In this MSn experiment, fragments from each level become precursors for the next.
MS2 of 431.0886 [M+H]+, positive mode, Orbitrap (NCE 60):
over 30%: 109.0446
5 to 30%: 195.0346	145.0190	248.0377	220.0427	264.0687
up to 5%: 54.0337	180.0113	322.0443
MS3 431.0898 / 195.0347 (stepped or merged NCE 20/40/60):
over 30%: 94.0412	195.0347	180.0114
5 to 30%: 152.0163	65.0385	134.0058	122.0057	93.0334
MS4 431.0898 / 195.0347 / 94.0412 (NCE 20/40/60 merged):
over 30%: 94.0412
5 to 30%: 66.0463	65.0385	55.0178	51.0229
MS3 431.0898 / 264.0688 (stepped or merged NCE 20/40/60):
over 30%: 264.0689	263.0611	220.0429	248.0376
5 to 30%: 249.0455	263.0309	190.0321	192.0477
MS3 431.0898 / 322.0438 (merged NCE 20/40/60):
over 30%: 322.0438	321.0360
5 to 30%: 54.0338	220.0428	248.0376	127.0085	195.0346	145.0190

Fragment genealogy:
C21H20FN2O3S2+, minus C7H6F gives C14H14N2O3S2+
{"formula": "C21H19FN2O3S2", "smiles": "COc1ccc(-n2c(SCc3ccccc3F)nc3c(c2=O)SCC3)cc1OC"}
